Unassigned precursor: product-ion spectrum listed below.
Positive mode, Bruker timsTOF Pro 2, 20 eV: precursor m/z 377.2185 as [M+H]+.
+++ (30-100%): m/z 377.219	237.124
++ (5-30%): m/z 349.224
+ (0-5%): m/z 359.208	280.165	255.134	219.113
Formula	C19H28N4O4
Smiles	COCCn1nc(C(=O)N2CCN(C3CC3)C(=O)C2)c2c1C(C)OC(C)C2
